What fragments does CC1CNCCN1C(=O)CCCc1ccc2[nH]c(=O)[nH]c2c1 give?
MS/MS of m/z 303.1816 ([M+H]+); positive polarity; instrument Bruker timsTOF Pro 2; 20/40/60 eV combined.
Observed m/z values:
101.108	100 C5H13N2+
147.056	65 C8H7N2O+
203.082	52 C11H11N2O2+
303.182	31 C16H23N4O2+
161.071	17 C9H9N2O+
185.071	15 C11H9N2O+
84.081	8 C5H10N+
143.071	7
175.087	6 C10H11N2O+
134.048	5 C7H6N2O+
246.124	5 C13H16N3O2+
157.077	4 C10H9N2+
CCS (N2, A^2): 174.4
